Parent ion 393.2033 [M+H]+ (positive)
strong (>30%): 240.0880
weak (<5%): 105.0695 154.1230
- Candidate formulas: C21H24N6O2 (-0.1 ppm), C19H33ClO6 (-1.4 ppm), C15H30Cl2N8 (-2.6 ppm), C18H30F2N2O3S (+3.8 ppm); 44 CHNOPSFCl formulas within 5 ppm
- Which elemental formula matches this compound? C21H24N6O2
- What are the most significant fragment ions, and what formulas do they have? 240.0880 C12H10N5O+
- Identify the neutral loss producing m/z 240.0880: C9H15NO
- SMILES: COC1C2CC3CN(C(=O)Nc4c(-c5cnn(C)c5)nc5ccccn45)C1C3C2
- Instrument: Orbitrap ID-X
- Which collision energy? NCE 45%
